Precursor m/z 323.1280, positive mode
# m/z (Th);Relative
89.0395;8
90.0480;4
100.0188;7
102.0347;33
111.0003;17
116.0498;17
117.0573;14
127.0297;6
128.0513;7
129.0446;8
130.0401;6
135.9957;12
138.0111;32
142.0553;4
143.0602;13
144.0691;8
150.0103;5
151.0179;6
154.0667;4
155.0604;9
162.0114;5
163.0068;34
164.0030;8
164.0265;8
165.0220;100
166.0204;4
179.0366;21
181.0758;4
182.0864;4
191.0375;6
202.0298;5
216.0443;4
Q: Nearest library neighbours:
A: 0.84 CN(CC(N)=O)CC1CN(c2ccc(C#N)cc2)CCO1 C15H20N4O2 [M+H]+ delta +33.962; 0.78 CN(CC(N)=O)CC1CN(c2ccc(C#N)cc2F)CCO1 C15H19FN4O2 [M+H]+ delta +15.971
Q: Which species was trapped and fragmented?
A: [M+H]+
Q: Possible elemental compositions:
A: C15H19ClN4O2 (+3.3 ppm), C12H23ClN4O2S (-7.1 ppm), C11H21F3O7 (-10.0 ppm); 59 CHNOPSFCl formulas within 10 ppm
Q: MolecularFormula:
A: C15H19ClN4O2
Q: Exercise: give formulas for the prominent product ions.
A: 179.0366 C9H8ClN2+; 165.0220 C8H6ClN2+; 163.0068 C8H4ClN2+; 138.0111 C7H5ClN+; 102.0347 C7H4N+
Q: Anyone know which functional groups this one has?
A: amide, tertiary amine, aniline nitrogen, nitrile, benzene ring, morpholine, aryl chloride
Q: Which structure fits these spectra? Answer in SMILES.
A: CN(CC(N)=O)CC1CN(c2c(Cl)cccc2C#N)CCO1
Q: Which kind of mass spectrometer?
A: Bruker timsTOF Pro 2
Q: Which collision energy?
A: 60 eV
Q: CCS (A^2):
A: 169.4
